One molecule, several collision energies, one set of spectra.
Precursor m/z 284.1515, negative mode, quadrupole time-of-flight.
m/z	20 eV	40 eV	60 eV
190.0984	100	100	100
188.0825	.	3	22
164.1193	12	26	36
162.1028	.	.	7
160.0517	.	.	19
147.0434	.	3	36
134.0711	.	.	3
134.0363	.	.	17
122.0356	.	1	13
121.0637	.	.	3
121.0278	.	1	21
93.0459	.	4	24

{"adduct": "[M-H]-", "fragments": "190.0984 C10H12N3O-, 188.0825 C10H10N3O-, 164.1193 C9H14N3-, 160.0517 C8H6N3O-, 147.0434 C7H5N3O-, 134.0363 C6H4N3O-, 122.0356 C5H4N3O-, 121.0278 C5H3N3O-", "formula": "C15H19N5O", "smiles": "O=C(Nc1cccnc1)Nc1cc(C2CCCCC2)[nH]n1"}
